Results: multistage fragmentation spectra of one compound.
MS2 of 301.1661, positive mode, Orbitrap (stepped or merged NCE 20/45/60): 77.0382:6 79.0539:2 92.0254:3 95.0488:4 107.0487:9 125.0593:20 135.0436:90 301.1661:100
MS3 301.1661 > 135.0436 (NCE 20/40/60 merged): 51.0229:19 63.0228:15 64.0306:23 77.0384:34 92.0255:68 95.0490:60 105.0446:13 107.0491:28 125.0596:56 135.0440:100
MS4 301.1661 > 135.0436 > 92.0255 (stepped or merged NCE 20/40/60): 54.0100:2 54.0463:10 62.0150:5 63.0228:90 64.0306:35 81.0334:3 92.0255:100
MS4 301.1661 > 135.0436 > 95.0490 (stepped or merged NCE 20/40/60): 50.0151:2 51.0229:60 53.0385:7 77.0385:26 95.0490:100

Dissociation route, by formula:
C16H21N4O2+ -(C8H14N4)-> C8H7O2+ -(C2H3O)-> C6H4O+
C16H21N4O2+ -(C8H14N4)-> C8H7O2+ -(C2O)-> C6H7O+
ADDUCT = [M+H]+
FORMULA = C16H20N4O2
NAME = 7-(3-METHOXYBENZOYL)-3-(PROPAN-2-YL)-5H,6H,7H,8H-[1,2,4]TRIAZOLO[4,3-A]PYRAZINE
SMILES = COc1cccc(C(=O)N2CCn3c(nnc3C(C)C)C2)c1
